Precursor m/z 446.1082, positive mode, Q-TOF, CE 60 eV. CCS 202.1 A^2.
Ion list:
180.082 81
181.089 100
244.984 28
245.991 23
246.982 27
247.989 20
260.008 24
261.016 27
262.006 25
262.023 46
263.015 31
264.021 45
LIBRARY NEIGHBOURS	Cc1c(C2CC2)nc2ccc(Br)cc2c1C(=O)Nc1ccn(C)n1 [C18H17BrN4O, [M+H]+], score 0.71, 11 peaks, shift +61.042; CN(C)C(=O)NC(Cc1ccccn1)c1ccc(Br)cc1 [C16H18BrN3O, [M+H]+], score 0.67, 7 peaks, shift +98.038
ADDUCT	[M+H]+
FORMULA	C21H24BrN3O3
FRAGMENTS	262.023 C13H13BrN+; 260.008 C13H11BrN+; 245.991 C12H9BrN+; 181.089 C13H11N+; 180.082 C13H10N+
GROUPS	amide; methoxy; benzene ring; pyridine; piperazine; aryl bromide
SMILES	COCC(=O)N1CCN(C(=O)c2c(C)c(C3CC3)nc3ccc(Br)cc23)CC1
